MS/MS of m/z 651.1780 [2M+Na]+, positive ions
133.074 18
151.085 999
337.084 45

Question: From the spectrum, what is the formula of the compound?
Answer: C13H18N2O5S
Question: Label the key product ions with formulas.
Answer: 151.085 C6H12N2NaO+
Question: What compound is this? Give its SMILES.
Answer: COc1cccc(O)c1S(=O)(=O)NCCN1CCCC1=O
Question: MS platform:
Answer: Bruker timsTOF Pro 2
Question: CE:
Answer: 60 eV
Question: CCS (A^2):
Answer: 236.4
